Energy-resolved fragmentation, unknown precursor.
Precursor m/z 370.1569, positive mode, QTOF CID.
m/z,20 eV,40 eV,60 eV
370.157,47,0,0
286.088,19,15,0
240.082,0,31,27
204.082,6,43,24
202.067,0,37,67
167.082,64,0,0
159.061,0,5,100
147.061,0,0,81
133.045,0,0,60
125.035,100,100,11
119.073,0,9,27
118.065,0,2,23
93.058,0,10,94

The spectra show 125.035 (C5H5N2O2+) as the strongest signal at low energy, with 159.061 (C11H8F+) taking its place at high energy.
Adduct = [M+H]+
Fragments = 240.082 C15H11FNO+, 204.082 C12H11FNO+, 202.067 C12H9FNO+, 167.082 C8H11N2O2+, 159.061 C11H8F+, 125.035 C5H5N2O2+, 119.073 C8H9N+, 118.065 C8H8N+
Formula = C20H20FN3O3
Smiles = Fc1cccc(Oc2ccc(NC(=O)CCc3nc(C(C)C)no3)cc2)c1
